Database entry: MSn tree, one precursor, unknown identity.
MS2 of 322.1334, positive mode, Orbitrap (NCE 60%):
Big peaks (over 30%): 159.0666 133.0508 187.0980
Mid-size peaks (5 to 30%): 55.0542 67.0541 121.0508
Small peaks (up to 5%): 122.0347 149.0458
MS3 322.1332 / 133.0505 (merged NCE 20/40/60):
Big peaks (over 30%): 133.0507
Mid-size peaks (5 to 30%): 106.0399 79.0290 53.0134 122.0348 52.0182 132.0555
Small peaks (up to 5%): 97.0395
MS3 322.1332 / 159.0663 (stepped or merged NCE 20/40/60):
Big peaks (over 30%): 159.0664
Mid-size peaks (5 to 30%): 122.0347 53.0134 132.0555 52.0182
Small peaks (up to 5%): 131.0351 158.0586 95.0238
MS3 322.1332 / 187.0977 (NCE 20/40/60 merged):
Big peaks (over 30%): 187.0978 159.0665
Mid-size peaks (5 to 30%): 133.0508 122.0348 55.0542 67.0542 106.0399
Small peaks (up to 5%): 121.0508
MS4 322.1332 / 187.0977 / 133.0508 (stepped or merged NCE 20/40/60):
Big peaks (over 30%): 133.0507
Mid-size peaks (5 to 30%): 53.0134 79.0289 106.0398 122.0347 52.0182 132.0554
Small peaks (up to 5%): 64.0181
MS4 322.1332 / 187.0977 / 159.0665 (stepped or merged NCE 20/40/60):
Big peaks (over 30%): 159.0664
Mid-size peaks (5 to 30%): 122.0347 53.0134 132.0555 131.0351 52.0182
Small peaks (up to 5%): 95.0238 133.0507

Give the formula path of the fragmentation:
C14H20N5O2S+, minus C8H15NO2S gives C6H5N4+
C14H20N5O2S+, minus C6H13NO2S gives C8H7N4+
C14H20N5O2S+, minus C4H9NO2S gives C10H11N4+, minus C4H6 gives C6H5N4+
C14H20N5O2S+, minus C4H9NO2S gives C10H11N4+, minus C2H4 gives C8H7N4+
Which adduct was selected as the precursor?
[M+H]+
Identify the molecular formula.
C14H19N5O2S
What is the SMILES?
CN(C1CCCN(c2nccc(C#N)n2)C1)S(=O)(=O)C1CC1
